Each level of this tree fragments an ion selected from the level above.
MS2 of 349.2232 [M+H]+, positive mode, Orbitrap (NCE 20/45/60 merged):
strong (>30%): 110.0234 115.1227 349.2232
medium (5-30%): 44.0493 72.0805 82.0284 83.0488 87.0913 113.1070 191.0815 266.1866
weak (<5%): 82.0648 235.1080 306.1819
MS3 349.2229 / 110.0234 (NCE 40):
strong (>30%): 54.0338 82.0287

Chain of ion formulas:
C18H29N4O3+, minus C13H25N3O gives C5H4NO2+
Empirical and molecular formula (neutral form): C18H28N4O3
SMILES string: CCN1CCN(C(=O)CC2CCN(C(=O)c3ocnc3C)CC2)CC1
